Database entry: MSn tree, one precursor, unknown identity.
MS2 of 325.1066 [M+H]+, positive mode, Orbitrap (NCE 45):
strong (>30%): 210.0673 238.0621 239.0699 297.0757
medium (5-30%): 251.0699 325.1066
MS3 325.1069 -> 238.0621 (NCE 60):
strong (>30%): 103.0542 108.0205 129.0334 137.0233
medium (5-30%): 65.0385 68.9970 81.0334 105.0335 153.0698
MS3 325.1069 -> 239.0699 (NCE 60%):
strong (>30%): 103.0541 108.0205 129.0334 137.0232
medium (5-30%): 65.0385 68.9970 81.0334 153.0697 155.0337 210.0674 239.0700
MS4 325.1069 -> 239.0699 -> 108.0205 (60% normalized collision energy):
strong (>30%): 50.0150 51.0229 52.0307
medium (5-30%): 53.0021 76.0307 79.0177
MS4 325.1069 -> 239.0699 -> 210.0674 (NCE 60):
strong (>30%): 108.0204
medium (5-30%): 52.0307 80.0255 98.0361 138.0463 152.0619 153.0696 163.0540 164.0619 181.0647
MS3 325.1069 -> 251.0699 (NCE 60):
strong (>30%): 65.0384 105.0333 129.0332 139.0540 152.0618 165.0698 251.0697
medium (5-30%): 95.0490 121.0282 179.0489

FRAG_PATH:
C19H17O5+ -(C4H7O2)-> C15H10O3+
C19H17O5+ -(C4H6O2)-> C15H11O3+ -(CHO)-> C14H10O2+
C19H17O5+ -(C3H6O2)-> C16H11O3+
Question: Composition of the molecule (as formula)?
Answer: C19H16O5
Question: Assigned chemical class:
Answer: Phenylpropanoids and polyketides > Flavonoids > Flavones
Question: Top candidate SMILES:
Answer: CCOC(=O)COc1ccc2c(=O)cc(-c3ccccc3)oc2c1
Question: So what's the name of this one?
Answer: Efloxate
